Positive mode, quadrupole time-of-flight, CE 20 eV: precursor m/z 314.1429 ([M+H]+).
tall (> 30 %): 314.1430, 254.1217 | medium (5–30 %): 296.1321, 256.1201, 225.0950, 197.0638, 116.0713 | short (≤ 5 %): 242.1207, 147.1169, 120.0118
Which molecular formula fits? C15H23NO4S. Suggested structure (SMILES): COCC(=O)NCCS(=O)(=O)c1ccc(C(C)(C)C)cc1.
